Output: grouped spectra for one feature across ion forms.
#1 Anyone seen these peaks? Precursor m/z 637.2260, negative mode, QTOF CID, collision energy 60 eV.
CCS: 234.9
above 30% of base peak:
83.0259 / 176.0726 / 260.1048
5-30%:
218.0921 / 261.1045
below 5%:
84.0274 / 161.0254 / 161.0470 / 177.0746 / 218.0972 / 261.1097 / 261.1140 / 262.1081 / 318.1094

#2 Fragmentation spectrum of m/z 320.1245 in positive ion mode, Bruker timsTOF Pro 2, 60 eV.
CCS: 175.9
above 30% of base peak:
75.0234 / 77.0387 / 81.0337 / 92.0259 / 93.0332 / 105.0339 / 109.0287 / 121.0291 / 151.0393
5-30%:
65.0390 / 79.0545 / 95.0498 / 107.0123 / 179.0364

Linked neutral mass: 319.1166 from 637.2260 as [2M-H]-, 319.1172 from 320.1245 as [M+H]+
FORMULA	C15H17N3O5
FRAGMENTS	from the [2M-H]- precursor, 318.1094 C15H16N3O5-; 260.1048 C13H14N3O3-; 218.0921 C11H12N3O2-; 176.0726 C10H10NO2-; 83.0259 C3H3N2O-
SMILES	Cc1nc(C(C)(C)NC(=O)c2cccc(OCC(=O)O)c2)no1
